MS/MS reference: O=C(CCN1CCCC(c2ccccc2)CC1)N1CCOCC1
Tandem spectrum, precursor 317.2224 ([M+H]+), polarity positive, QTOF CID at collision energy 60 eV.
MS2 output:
dominant (over 30%) at m/z 91.055	117.070.
intermediate (5 to 30%) at m/z 129.070	115.055	131.086	103.055	130.077	105.070	116.061	188.144	128.063	145.101.
Ion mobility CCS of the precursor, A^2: 182.4
